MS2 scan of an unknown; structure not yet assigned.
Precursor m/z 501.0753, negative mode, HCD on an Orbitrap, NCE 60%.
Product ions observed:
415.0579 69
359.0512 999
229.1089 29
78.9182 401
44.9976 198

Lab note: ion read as [M+HCOO]-, so M = 501.0753 - 44.9982 = 456.0771 Da.
Elemental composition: C19H20BrF3N4O, -0.4 ppm, RDBE 10.
Key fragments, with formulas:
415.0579 C19H17BrFN4O-, loss of CH4F2O2
359.0512 C16H16BrN4O-, loss of C4H5F3O2
78.9182 Br-, loss of C20H21F3N4O3; bromide
Best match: c1cc(C2CC(C(F)(F)F)n3nc(C(=O)N4CCCCC4)cc3N2)ccc1Br [C19H20BrF3N4O]
